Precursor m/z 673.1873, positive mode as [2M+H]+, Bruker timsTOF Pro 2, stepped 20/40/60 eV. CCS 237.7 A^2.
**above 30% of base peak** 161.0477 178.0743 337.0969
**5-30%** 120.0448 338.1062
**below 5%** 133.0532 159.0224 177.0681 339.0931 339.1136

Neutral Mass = 336.0892
Formula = C14H16N4O4S
Fragments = 159.0224 C5H7N2O2S+; 120.0448 C7H6NO+
Smiles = c12ccccc1OC(C(N)=O)CN2S(=O)(=O)c1c(C)n[nH]c1C
